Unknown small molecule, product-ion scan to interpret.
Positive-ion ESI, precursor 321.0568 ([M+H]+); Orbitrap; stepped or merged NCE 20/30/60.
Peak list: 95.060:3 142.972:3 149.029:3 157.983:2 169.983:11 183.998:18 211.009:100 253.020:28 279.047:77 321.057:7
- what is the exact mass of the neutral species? 320.0499
- Looking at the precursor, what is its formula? C14H14ClN4OS+
- Main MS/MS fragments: 279.047 C12H12ClN4S+, 253.020 C11H10ClN2OS+, 211.009 C9H8ClN2S+, 169.983 C7H5ClNS+
- Ion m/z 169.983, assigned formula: C7H5ClNS+
- What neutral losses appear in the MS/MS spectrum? C2H2O (ketene) to 279.047
- Which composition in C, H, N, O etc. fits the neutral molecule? C14H13ClN4OS
- Anyone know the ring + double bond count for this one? 10
- Contained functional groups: amide; benzene ring; pyrazole; thiazole; aryl chloride
- Deduced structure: CC(=O)N(CCn1cccn1)c1nc2c(Cl)cccc2s1
